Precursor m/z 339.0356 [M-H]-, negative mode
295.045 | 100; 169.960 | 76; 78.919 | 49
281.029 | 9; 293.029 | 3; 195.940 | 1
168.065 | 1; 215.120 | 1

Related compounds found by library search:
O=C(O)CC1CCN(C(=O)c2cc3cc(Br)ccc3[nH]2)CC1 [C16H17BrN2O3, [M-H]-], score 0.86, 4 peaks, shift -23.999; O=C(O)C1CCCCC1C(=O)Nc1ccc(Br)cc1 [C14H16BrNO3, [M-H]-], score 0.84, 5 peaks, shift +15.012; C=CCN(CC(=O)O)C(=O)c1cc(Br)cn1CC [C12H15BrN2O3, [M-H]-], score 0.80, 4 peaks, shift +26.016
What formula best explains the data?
C14H17BrN2O3
Report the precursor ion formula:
C14H16BrN2O3-
Which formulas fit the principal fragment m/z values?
295.045 C13H16BrN2O-, 281.029 C12H14BrN2O-, 169.960 C6H5BrN-, 78.919 Br-
Precursor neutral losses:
CO2 (carbon dioxide) to 295.045
Fingerprint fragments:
78.919 = bromide
Top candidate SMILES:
O=C(O)CN1CCC(C(=O)Nc2ccc(Br)cc2)CC1
MS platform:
Bruker timsTOF Pro 2
CE:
40 eV
CCS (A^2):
171.9
